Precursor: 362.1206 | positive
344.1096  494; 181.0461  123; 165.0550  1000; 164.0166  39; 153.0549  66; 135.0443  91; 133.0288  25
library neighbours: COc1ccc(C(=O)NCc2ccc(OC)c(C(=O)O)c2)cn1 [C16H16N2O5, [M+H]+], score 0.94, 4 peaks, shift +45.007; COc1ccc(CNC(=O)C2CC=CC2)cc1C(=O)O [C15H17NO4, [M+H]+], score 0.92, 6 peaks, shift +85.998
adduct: [M+H]+
candidate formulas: C19H17F2NO4 (+2.1 ppm), C14H24ClN5S2 (-7.9 ppm), C10H19N9O2S2 (+8.3 ppm); 90 CHNOPSFCl formulas within 10 ppm
formula: C19H17F2NO4
fragments: 344.1096 C19H16F2NO3+, 181.0461 C10H7F2O+, 165.0550 C9H9O3+, 153.0549 C8H9O3+, 135.0443 C8H7O2+
smiles: COc1ccc(CNC(=O)C2CC2c2ccc(F)c(F)c2)cc1C(=O)O
instrument: Bruker timsTOF Pro 2
collision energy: 20 eV
ccs: 189.2
